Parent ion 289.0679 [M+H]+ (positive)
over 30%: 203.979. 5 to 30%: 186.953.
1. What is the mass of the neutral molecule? 288.0602
2. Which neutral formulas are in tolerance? C11H16N2O3S2 (+1.4 ppm), C9H13N4O5P (-6.0 ppm), C14H10ClFN4 (+9.8 ppm); 55 CHNOPSFCl formulas within 10 ppm
3. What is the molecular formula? C11H16N2O3S2
4. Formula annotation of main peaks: 203.979 C6H6NO3S2+, 186.953 C6H3O3S2+
5. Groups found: amide; sulfonamide; thiophene
6. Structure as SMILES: C(=O)(c1sc(S(N)(=O)=O)cc1C)N(CC)C1CC1
7. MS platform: Bruker timsTOF Pro 2
8. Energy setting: 20 eV
9. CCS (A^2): 162.7
